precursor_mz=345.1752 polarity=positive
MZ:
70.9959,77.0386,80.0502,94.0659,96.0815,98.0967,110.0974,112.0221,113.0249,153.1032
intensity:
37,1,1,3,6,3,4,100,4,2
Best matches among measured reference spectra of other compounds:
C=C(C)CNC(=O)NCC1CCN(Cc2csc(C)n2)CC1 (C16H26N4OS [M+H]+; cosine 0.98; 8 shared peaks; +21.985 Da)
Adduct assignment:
[M+H]+
Candidate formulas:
C16H31Cl2FO2 (-1.7 ppm), C18H24N4OS (+2.4 ppm), C17H26ClFN2O2 (+3.6 ppm); 49 CHNOPSFCl formulas within 10 ppm
Based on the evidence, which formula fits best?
C18H24N4OS
Major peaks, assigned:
112.0221 C5H6NS+, 110.0974 C7H12N+, 96.0815 C6H10N+
Which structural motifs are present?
tertiary amine; urea; benzene ring; piperidine; thiazole
SMILES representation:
Cc1nc(CN2CCC(CNC(=O)Nc3ccccc3)CC2)cs1
MS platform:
Bruker timsTOF Pro 2
Collision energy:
60 eV
Collision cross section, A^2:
185.2
